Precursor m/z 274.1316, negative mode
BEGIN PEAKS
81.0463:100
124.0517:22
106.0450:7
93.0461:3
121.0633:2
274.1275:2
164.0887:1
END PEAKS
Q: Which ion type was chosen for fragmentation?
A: [M-H]-
Q: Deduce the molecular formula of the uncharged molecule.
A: C13H17N5O2
Q: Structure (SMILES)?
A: Cc1nc(C(=O)NC2CCOC2c2nccn2C)c[nH]1
Q: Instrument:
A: Bruker timsTOF Pro 2
Q: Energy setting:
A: 40 eV
Q: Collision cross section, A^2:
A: 169.2
